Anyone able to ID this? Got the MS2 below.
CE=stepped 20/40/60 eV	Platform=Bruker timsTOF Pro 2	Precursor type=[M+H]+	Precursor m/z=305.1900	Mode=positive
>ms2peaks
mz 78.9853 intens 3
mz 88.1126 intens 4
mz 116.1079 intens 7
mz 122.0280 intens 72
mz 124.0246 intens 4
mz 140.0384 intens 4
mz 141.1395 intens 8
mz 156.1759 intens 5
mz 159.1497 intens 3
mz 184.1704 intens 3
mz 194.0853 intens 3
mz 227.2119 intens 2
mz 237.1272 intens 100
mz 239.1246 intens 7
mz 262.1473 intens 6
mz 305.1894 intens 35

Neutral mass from [M+H]+: 305.1900 - 1.0073 = 304.1827 Da.
Only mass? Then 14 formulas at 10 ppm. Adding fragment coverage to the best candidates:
C14H28N2O3S +2.2 ppm, 95%
C15H21FN6 +5.1 ppm, 90%
C14H25FN2O4 +9.5 ppm, 59%
The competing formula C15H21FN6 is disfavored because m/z 116.1079, explained by C14H28N2O3S as C6H14NO+, is not a subformula ion of it.
Result: C14H28N2O3S explains the most MS/MS signal at +2.2 ppm, RDBE 2.
Key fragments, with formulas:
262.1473 C12H24NO3S+, loss of C2H5N
239.1246 C12H19N2OS+, loss of C2H10O2
237.1272 C9H21N2O3S+, loss of C5H8
156.1759 C10H22N+, loss of C4H7NO3S
141.1395 C8H17N2+, loss of C6H12O3S
122.0280 C3H8NO2S+, loss of C11H21NO
116.1079 C6H14NO+, loss of C8H15NO2S
Candidate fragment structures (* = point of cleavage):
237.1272 *N(CCC(C)C)C(=O)CN(C)S(C)(=O)=O
156.1759 *N(CCC(C)C)C1CCCC1
122.0280 *CN(C)S(C)(=O)=O
116.1079 *C(=O)N(*)CCC(C)C
Confirmed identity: N-cyclopentyl-N-(3-methylbutyl)-2-(N-methylmethanesulfonamido)acetamide, C14H28N2O3S, CC(C)CCN(C(=O)CN(C)S(C)(=O)=O)C1CCCC1
